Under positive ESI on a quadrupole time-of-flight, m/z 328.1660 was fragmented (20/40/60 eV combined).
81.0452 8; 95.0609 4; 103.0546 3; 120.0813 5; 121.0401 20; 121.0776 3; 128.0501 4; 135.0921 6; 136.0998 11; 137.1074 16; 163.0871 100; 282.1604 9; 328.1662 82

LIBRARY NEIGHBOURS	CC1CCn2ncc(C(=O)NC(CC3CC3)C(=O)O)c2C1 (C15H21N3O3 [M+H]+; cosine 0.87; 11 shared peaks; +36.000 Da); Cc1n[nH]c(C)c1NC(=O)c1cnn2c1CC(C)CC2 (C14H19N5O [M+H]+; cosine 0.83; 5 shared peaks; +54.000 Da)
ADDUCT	[M+H]+
CANDIDATE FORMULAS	C18H21N3O3 (+1.3 ppm), C15H22FN3O4 (-2.2 ppm), C11H26N3O6P (+8.6 ppm), C15H25N3O3S (-9.0 ppm); 36 CHNOPSFCl formulas within 10 ppm
FORMULA	C18H21N3O3
PRECURSOR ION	C18H22N3O3+
FRAGMENTS	282.1604 C17H20N3O+, 163.0871 C9H11N2O+, 137.1074 C8H13N2+, 136.0998 C8H12N2+, 121.0401 C6H5N2O+
SMILES	CC1CCn2ncc(C(=O)NC(Cc3ccccc3)C(=O)O)c2C1
